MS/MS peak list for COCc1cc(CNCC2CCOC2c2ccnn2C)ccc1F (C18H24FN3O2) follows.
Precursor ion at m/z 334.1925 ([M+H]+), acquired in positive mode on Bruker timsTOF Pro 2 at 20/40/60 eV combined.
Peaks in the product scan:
High:
153.1028,153.0715,123.0609
Mid:
334.1935,305.1672,302.1673,203.0981,183.0945,182.0979,122.0839,103.0547,77.0391
Collision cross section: 178.9
